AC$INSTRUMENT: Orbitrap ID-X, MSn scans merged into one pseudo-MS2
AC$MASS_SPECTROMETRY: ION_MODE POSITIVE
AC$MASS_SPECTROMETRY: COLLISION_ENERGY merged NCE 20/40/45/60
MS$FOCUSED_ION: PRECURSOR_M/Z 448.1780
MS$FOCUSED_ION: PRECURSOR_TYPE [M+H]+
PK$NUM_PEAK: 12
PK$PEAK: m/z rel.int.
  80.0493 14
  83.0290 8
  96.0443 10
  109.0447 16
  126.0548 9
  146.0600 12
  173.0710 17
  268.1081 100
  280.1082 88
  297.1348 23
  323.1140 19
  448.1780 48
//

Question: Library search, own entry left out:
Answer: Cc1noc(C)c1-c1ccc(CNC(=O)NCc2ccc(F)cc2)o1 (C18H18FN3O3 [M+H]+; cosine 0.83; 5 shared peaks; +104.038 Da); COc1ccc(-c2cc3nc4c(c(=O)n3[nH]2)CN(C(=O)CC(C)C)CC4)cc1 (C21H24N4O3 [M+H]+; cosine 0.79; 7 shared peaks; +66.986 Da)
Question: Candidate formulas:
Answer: C24H22FN5O3 (+0.1 ppm), C17H32Cl2FN3O5 (+0.9 ppm), C17H28ClFN7O2P (-1.7 ppm), C14H23ClF5N9 (+4.9 ppm); 91 CHNOPSFCl formulas within 5 ppm
Question: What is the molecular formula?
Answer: C24H22FN5O3
Question: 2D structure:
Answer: COc1ccc(-c2cc3nc4c(c(=O)n3[nH]2)CN(C(=O)NCc2cccc(F)c2)CC4)cc1
